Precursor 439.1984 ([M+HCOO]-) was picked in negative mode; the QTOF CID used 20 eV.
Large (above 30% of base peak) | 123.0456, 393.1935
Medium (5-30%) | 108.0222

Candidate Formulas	C22H26N4O3 (-0.7 ppm), C10H29F2N8O4P (-3.9 ppm), C17H32ClFN4OS (+8.3 ppm), C16H32FN4O2PS (+8.7 ppm), C19H36ClO4P (-9.6 ppm); 73 CHNOPSFCl formulas within 10 ppm
Formula	C22H26N4O3
Smiles	c1(C2CC2)cc(C(=O)NCCOc2ccc(OC)cc2)c2cnn(C(C)C)c2n1
Name	6-cyclopropyl-N-[2-(4-methoxyphenoxy)ethyl]-1-(propan-2-yl)-1H-pyrazolo[3,4-b]pyridine-4-carboxamide
